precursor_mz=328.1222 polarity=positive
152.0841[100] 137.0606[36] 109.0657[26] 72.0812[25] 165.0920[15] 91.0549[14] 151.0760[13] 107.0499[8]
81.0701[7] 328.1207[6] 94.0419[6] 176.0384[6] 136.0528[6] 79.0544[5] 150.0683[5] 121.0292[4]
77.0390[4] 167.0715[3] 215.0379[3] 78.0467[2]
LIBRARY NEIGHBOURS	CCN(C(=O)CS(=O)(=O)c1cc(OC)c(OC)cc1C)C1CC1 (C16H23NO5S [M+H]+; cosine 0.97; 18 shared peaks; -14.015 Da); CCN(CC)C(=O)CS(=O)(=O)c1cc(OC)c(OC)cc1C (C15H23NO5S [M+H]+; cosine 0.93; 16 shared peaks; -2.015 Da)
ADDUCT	[M+H]+
NEUTRAL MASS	327.1140
FORMULA	C15H21NO5S
GROUPS	amide, sulfone, methoxy, benzene ring
SMILES	COc1cc(C)c(S(=O)(=O)CC(=O)N(C)C2CC2)cc1OC
NAME	N-cyclopropyl-2-(4,5-dimethoxy-2-methylbenzenesulfonyl)-N-methylacetamide
INSTRUMENT	Bruker timsTOF Pro 2
COLLISION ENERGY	stepped 20/40/60 eV
CCS	174.5
